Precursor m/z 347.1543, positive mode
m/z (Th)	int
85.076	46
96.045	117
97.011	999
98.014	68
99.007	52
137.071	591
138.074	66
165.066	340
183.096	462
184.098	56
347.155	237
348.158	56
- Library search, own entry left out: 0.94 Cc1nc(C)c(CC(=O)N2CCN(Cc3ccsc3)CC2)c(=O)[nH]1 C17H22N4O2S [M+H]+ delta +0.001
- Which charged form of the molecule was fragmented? [M+H]+
- Monoisotopic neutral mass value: 346.1463
- Formula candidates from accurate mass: C17H22N4O2S (+2.0 ppm), C13H22N4O7 (-5.3 ppm), C19H23ClN2O2 (+6.4 ppm), C22H22N2S (-9.7 ppm); 69 CHNOPSFCl formulas within 10 ppm
- What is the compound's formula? C17H22N4O2S
- Assign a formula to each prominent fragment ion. 183.096 C9H15N2S+, 137.071 C7H9N2O+, 97.011 C5H5S+
- Proposed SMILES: Cc1nc(C)c(CC(=O)N2CCN(Cc3cccs3)CC2)c(=O)[nH]1
- MS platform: Bruker timsTOF Pro 2
- Collision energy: 20/40/60 eV combined
- Collision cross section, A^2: 177.5
